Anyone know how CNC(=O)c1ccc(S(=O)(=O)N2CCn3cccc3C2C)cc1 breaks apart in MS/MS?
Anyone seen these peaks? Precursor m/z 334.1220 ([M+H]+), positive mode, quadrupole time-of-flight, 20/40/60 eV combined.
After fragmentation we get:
75.023 5 C6H3+
77.039 4 C6H5+
78.034 3 C5H4N+
80.050 9 C5H6N+
93.057 4 C6H7N+
94.065 55 C6H8N+
103.018 23 C7H3O+
106.065 15 C7H8N+
107.072 13
121.077 33 C7H9N2+
134.060 14 C8H8NO+
135.092 39 C8H11N2+
152.069 5
239.119 5
303.080 7 C15H15N2O3S+
334.122 100 C16H20N3O3S+
